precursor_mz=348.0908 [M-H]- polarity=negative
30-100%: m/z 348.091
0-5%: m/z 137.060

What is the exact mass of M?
349.0984
Q: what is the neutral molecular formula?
C17H19NO5S
What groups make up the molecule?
ester, amide, methoxy, benzene ring, thiophene
Identify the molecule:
ethyl 5-(2,6-dimethoxybenzamido)-3-methylthiophene-2-carboxylate
Which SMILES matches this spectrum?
CCOC(=O)c1sc(NC(=O)c2c(OC)cccc2OC)cc1C
Instrument:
Orbitrap ID-X
CE:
NCE 20
